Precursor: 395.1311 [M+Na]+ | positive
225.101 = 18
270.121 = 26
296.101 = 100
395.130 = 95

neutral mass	372.1409
formula	C16H19F3N4O3
fragments	296.101 C14H15N3NaO3+
smiles	Cc1ccc(C(=O)NC2CC2)cc1NCC(=O)NC(=O)NCC(F)(F)F
name	N-cyclopropyl-4-methyl-3-[(2-oxo-2-{[(2,2,2-trifluoroethyl)carbamoyl]amino}ethyl)amino]benzamide
instrument	Bruker timsTOF Pro 2
collision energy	20 eV
ccs	186.6
